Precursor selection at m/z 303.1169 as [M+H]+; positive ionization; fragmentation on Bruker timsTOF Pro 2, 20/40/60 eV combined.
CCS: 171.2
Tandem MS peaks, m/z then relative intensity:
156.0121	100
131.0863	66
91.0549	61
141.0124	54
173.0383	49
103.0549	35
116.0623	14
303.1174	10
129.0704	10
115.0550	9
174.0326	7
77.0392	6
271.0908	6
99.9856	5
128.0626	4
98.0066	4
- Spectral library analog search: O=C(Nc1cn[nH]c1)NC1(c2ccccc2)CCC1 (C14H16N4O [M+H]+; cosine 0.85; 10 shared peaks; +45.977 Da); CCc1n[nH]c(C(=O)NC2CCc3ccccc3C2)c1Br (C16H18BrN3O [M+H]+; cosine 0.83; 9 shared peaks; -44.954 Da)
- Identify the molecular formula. C16H18N2O2S
- Key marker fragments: 77.0392 = phenyl
- List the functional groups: amide; methoxy; benzene ring; thiazole
- Top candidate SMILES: COCc1nc(C(=O)NCC2(c3ccccc3)CC2)cs1
- State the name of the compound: 2-(methoxymethyl)-N-[(1-phenylcyclopropyl)methyl]-1,3-thiazole-4-carboxamide
